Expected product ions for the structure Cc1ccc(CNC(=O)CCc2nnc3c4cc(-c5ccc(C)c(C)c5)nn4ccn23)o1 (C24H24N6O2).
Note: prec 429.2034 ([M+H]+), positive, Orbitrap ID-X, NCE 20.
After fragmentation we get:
95.0487 787 <C6H7O+> / 318.1346 225 <C18H16N5O+> / 335.1607 1000 <C18H19N6O+> / 429.2025 266 <C24H25N6O2+>
